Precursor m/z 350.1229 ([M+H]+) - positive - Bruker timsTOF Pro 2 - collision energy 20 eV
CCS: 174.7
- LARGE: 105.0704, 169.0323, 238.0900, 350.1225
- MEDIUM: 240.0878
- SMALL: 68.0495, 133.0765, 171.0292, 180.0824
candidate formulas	C10H22ClF2N5O2S (+1.6 ppm), C18H20FNO3S (+2.4 ppm), C11H21F2NO9 (-8.1 ppm), C8H24ClN7O2S2 (+10.0 ppm); 79 CHNOPSFCl formulas within 10 ppm
formula	C18H20FNO3S
fragments	238.0900 C12H16NO2S+, 169.0323 C8H9O2S+, 105.0704 C8H9+
smiles	CCc1cccc(S(=O)(=O)N2CCC(Oc3ccccc3F)C2)c1
